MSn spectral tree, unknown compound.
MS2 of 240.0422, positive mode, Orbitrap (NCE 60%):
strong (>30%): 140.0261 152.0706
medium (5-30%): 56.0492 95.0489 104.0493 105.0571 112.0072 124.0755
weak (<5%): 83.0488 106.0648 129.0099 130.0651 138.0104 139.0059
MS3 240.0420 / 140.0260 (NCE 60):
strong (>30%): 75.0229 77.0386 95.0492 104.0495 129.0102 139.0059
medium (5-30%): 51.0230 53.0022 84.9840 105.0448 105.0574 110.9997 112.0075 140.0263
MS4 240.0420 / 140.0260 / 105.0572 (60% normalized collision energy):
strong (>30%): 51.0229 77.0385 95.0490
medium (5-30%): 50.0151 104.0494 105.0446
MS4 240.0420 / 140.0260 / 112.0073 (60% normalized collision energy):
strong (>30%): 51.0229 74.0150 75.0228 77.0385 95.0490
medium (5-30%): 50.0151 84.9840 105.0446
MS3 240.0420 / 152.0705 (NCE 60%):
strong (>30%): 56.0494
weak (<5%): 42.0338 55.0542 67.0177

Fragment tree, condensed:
C11H11ClNO3+, minus C4H4O3 gives C7H7ClN+, minus Cl gives C7H7N+
C11H11ClNO3+, minus C4H4O3 gives C7H7ClN+, minus CH2N gives C6H5Cl+
Q: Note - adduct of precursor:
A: [M+H]+
Q: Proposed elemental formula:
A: C11H10ClNO3
Q: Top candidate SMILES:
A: O=C(O)C1CC(=O)N(c2ccc(Cl)cc2)C1
